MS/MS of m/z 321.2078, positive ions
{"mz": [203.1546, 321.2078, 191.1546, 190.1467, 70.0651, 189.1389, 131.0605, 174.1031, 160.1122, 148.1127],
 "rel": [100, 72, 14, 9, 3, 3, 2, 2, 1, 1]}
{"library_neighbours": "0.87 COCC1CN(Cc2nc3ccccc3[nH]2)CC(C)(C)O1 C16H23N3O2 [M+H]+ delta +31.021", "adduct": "[M+H]+", "candidate_formulas": "C20H24N4 (+1.3 ppm), C16H29FO5 (+1.9 ppm), C10H22F2N10 (+2.6 ppm), C12H28N6O2S (+3.4 ppm), C19H29ClN2 (-4.4 ppm); 8 CHNOPSFCl formulas within 5 ppm", "formula": "C20H24N4", "smiles": "Cc1ccc(N2CCN(Cc3nc4ccccc4[nH]3)CC2)cc1C", "instrument": "Orbitrap ID-X", "collision_energy": "NCE 20%"}
